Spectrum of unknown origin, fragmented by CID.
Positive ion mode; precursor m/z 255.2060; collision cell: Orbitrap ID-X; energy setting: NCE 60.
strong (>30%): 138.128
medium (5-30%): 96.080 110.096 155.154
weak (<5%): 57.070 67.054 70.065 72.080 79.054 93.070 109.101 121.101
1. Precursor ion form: [M+H]+
2. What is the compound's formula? C14H26N2O2
3. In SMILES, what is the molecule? CC(C)(C)OC(=O)N1CCCCC12CCCNC2
